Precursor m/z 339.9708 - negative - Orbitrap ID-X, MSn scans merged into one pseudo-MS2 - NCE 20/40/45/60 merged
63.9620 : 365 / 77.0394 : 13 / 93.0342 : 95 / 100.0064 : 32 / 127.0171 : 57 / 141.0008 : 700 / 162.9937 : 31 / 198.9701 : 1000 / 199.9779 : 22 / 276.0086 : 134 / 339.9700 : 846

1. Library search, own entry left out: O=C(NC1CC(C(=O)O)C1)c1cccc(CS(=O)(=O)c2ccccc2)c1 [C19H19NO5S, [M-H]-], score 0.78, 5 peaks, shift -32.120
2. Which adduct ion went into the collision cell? [M-H]-
3. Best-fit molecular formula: C13H9Cl2N3O2S
4. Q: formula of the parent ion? C13H8Cl2N3O2S-
5. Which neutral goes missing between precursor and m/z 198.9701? C6H5O2S
6. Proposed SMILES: O=S(=O)(Nc1nc2cc(Cl)c(Cl)cc2[nH]1)c1ccccc1
